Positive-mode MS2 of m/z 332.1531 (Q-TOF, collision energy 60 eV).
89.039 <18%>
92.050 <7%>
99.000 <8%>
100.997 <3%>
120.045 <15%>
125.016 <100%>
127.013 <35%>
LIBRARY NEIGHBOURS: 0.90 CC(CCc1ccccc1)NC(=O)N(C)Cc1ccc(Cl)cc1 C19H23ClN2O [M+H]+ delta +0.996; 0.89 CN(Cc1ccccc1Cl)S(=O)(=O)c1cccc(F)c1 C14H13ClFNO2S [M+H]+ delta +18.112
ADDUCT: [M+H]+
NEUTRAL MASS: 331.1451
FORMULA: C18H22ClN3O
FRAGMENTS: 125.016 C7H6Cl+, 120.045 C7H6NO+, 92.050 C6H6N+, 89.039 C7H5+
DIAGNOSTIC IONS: 125.016 = chlorobenzyl
NAME: N-[(4-chlorophenyl)methyl]-N-[2-(dimethylamino)ethyl]-2-(pyridin-3-yl)acetamide
SMILES: c1cc(Cl)ccc1CN(CCN(C)C)C(=O)Cc1cccnc1
